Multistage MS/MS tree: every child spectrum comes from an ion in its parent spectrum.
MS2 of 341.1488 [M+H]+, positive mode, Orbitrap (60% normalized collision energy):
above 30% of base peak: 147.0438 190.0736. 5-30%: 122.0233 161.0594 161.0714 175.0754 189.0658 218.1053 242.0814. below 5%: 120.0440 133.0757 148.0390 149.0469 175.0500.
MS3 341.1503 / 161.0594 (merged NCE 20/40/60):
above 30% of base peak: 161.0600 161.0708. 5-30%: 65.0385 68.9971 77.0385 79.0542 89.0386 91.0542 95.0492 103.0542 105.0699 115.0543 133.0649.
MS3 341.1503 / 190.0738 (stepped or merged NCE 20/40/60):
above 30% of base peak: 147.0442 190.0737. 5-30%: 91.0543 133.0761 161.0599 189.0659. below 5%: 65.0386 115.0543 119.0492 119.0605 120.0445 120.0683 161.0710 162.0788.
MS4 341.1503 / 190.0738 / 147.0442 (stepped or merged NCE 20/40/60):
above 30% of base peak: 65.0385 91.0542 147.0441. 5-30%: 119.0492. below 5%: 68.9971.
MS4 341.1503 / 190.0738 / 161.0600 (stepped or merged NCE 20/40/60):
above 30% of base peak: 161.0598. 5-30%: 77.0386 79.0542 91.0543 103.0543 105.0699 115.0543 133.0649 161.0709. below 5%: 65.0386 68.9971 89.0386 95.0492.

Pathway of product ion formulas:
C19H21N2O4+, minus C9H11O2 gives C10H10N2O2+, minus CH3N2 gives C9H7O2+
C19H21N2O4+, minus C9H11O2 gives C10H10N2O2+, minus HN2 gives C10H9O2+
- Formula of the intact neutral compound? C19H20N2O4
- What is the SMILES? CCOc1ccc(-c2n[nH]c(C)c2Oc2cccc(OC)c2)c(O)c1
